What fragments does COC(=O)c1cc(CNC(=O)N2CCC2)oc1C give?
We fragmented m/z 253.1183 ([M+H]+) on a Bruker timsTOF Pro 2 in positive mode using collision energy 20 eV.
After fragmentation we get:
84.0442 : 0.46 = C4H6NO+
113.0712 : 0.10 = C5H9N2O+
121.0290 : 0.33 = C7H5O2+
129.1133 : 0.04
137.0018 : 0.04
153.0555 : 1.00 = C8H9O3+
153.0651 : 0.16 = C7H9N2O2+
